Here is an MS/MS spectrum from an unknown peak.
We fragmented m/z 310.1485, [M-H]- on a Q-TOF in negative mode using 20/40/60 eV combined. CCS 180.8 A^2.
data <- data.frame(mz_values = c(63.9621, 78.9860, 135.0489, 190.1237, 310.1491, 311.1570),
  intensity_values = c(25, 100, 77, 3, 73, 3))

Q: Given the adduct [M-H]-, what is the neutral mass? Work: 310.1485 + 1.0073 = 311.1558 Da.
10 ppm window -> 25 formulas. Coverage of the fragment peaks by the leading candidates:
C16H25NO3S +0.8 ppm, 98%
C10H26N5O2PS +4.2 ppm, 98%
C9H22FN7O2S +5.8 ppm, 98%
C13H29NO3S2 -10.0 ppm, 97%
Tie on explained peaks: C16H25NO3S vs C10H26N5O2PS. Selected C16H25NO3S at +0.8 ppm, RDBE 5.
MS2 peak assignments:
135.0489 C5H11O2S-, loss of C11H13NO
78.9860 CH3O2S-, loss of C15H21NO
63.9621 O2S-, loss of C16H24NO
Possible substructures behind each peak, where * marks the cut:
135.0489 *CS(=O)(=O)CC(C)C
Final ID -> Cc1cc(C)cc(C(C)NC(=O)CS(=O)(=O)CC(C)C)c1 | C16H25NO3S
